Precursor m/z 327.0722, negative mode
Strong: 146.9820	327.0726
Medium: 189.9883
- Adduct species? [M-H]-
- Possible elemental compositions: C15H15ClF2N2O2 (+1.4 ppm), C14H20Cl2F2O2 (-4.2 ppm), C15H17FO5S (+4.3 ppm), C10H17F5O4S (+8.2 ppm), C21H13ClN2 (+8.4 ppm); 82 CHNOPSFCl formulas within 10 ppm
- Which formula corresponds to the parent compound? C15H15ClF2N2O2
- How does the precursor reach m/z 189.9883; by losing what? C8H11NO
- Proposed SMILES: Cc1noc(C)c1C(C)(C)NC(=O)c1ccc(Cl)c(F)c1F
- So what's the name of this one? 4-chloro-N-[2-(3,5-dimethyl-1,2-oxazol-4-yl)propan-2-yl]-2,3-difluorobenzamide
- Which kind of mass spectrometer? Bruker timsTOF Pro 2
- Energy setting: 20 eV
- Collision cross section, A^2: 170.5
